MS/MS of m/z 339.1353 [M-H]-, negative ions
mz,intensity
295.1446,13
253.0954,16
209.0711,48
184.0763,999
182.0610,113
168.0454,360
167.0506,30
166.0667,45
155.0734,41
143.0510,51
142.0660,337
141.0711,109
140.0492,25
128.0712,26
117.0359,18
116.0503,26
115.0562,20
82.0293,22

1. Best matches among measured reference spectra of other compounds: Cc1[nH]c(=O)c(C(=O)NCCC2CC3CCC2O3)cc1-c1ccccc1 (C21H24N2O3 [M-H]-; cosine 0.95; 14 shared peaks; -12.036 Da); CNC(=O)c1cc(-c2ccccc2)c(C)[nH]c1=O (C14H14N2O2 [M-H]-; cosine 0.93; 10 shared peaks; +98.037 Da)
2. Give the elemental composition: C19H20N2O4
3. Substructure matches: carboxylic acid; amide; benzene ring; pyridine; piperidine
4. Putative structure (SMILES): Cc1[nH]c(=O)c(C(=O)N2CCCC(C(=O)O)C2)cc1-c1ccccc1
5. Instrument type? Bruker timsTOF Pro 2
6. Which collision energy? 60 eV
7. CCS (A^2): 185.6
